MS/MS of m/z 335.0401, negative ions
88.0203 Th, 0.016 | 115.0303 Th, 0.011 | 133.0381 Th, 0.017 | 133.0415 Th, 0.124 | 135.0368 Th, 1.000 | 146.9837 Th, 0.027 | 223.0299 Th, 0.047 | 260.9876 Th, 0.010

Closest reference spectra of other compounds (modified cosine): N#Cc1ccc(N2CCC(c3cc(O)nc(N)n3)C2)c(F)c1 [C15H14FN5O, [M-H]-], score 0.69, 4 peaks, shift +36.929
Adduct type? [M-H]-
Which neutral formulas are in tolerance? C16H11ClF2N2O2 (-1.0 ppm), C10H6F2N10S (+2.4 ppm), C14H15F3O2S2 (+2.4 ppm), C13H9FN4O6 (-9.6 ppm); 119 CHNOPSFCl formulas within 10 ppm
Formula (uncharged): C16H11ClF2N2O2
Formula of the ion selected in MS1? C16H10ClF2N2O2-
What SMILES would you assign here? O=C1CCN(C(=O)c2ccc(F)c(Cl)c2F)c2ccccc2N1
Give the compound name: 5-(3-chloro-2,4-difluorobenzoyl)-2,3,4,5-tetrahydro-1H-1,5-benzodiazepin-2-one
MS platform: Bruker timsTOF Pro 2
Collision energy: 60 eV
Collision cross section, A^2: 169.0
